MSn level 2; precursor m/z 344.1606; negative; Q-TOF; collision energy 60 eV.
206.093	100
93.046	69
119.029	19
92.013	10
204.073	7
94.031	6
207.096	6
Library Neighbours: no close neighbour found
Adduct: [M-H]-
Candidate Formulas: C10H27N5O6S (-1.0 ppm), C18H23N3O4 (-2.8 ppm), C16H22F3N3O2 (+4.2 ppm), C14H30F2NO2PS (-7.0 ppm); 46 CHNOPSFCl formulas within 10 ppm
Formula: C18H23N3O4
Groups: amide; pyridine; morpholine
Smiles: O=C(Nc1ccc(C(=O)N2CCOCC2)cn1)C1CCOC1C1CC1
